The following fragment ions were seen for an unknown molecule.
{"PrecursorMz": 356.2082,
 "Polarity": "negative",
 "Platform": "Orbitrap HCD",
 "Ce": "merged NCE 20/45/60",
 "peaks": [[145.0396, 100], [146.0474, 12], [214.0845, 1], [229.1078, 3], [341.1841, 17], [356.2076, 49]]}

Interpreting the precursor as [M-H]- gives M = 356.2082 + 1.0073, i.e. 357.2155 Da.
Q: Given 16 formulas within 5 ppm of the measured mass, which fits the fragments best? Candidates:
C14H27F4N5O +0.8 ppm, 23%
C11H31N7O4S -1.0 ppm, 91%
C19H27N5O2 -2.8 ppm, 100%
C10H29FN9O2P -3.1 ppm, 22%
Given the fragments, C19H27N5O2 is the most plausible formula (-2.8 ppm; RDBE 9).
The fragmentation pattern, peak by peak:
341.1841 C18H23N5O2-, loss of a methyl radical (CH3)
229.1078 C12H13N4O-, loss of C7H13NO
Final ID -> COc1ccc2nc(CN3CCN(CC(=O)N4CCCC4)CC3)[nH]c2c1 | C19H27N5O2
